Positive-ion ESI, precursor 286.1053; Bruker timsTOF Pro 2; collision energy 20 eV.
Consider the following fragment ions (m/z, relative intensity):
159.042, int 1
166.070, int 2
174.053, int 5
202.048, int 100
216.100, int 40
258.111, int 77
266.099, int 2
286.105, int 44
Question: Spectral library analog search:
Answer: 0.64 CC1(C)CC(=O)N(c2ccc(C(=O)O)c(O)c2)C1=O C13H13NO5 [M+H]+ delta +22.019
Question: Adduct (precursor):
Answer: [M+H-H2O]+
Question: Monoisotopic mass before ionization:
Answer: 303.1082
Question: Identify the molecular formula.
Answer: C14H16F3NO3
Question: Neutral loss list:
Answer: CO (carbon monoxide) to 258.111
Question: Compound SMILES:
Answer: O=C(CC(C)(C)C(=O)O)Nc1cc(C(F)(F)F)ccc1C
